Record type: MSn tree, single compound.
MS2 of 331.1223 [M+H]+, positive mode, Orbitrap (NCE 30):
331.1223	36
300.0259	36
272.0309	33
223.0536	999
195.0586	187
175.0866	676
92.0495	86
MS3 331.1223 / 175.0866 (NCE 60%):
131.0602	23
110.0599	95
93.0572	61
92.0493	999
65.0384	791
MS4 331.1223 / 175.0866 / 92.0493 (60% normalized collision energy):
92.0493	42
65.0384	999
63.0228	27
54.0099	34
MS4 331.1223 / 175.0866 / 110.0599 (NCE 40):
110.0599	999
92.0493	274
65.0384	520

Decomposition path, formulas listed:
C16H19N4O2S+, minus C6H8N2OS gives C10H11N2O+, minus C4H5NO gives C6H6N+
{"formula": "C16H18N4O2S", "smiles": "c1cc(CNC(=O)CC2CSc3nc(CC)cc(=O)n32)ccn1"}
